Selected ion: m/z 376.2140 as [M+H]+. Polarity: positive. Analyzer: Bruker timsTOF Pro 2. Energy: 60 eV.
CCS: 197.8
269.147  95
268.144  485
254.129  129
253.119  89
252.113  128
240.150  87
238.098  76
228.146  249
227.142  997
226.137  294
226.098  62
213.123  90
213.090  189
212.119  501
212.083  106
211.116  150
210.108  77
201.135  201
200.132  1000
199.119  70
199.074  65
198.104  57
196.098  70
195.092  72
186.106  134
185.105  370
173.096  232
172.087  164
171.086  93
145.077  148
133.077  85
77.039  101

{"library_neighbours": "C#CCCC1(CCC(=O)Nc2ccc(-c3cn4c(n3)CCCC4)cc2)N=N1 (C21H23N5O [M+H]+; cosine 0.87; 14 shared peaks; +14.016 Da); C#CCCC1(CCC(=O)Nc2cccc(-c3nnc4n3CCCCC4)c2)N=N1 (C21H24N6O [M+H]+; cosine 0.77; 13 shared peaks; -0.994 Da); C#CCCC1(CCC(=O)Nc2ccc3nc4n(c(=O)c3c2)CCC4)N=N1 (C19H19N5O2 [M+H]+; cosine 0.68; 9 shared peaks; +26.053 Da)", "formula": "C22H25N5O", "fragments": "268.144 C16H18N3O+, 254.129 C15H16N3O+, 252.113 C15H14N3O+, 213.090 C12H11N3O+, 212.119 C13H14N3+, 212.083 C12H10N3O+, 200.132 C13H16N2+, 172.087 C10H10N3+", "smiles": "C#CCCC1(CCC(=O)Nc2cccc(-c3cn4c(n3)C(C)CCC4)c2)N=N1"}
